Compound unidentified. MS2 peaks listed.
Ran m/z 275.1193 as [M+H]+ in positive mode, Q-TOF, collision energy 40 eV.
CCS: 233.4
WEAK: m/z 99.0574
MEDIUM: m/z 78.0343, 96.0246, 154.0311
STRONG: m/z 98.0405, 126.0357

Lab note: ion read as [M+H]+, so M = 275.1193 - 1.0073 = 274.1120 Da.
Formula: C15H15FN2O2, +1.0 ppm, RDBE 9 (one of 27 candidates at 10 ppm).
Taking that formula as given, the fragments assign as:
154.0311 C7H5FNO2+, loss of C8H11N
126.0357 C6H5FNO+, loss of C9H11NO
98.0405 C5H5FN+, loss of C10H11NO2
96.0246 C5H3FN+, loss of C10H13NO2
78.0343 C5H4N+, loss of C10H12FNO2
Fragmentation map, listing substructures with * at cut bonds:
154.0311 *C(=O)Cn1cc(F)ccc1=O
126.0357 *Cn1cc(F)ccc1=O
The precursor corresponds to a C15H15FN2O2 species with structure c1(=O)ccc(F)cn1CC(=O)Nc1ccc(CC)cc1.
